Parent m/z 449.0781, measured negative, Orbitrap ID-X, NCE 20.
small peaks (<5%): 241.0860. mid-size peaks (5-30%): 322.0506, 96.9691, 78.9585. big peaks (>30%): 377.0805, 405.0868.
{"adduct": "[M-H]-", "candidate_formulas": "C17H16FN6O6P (+0.2 ppm), C13H21F3N4O6S2 (-0.2 ppm), C14H21Cl2N8O3P (+0.6 ppm), C14H14F4N8O3S (+1.8 ppm); 188 CHNOPSFCl formulas within 5 ppm", "formula": "C17H16FN6O6P", "fragments": "405.0868 C16H15FN6O4P-; 96.9691 H2O4P-; 78.9585 O3P-", "diagnostic_ions": "96.9691 = dihydrogen phosphate; 78.9585 = metaphosphate", "name": "Tedizolid phosphate", "smiles": "Cn1nnc(-c2ccc(-c3ccc(N4CC(COP(=O)(O)O)OC4=O)cc3F)cn2)n1"}
